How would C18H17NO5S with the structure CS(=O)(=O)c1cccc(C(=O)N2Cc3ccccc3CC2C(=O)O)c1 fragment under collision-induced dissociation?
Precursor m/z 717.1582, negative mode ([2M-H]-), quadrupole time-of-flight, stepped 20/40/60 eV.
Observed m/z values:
358.0751 999 C18H16NO5S-
314.0858 493 C17H16NO3S-
155.0175 60 C7H7O2S-
158.0606 40 C10H8NO-
312.0701 34 C17H14NO3S-
Ion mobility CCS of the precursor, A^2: 249.7
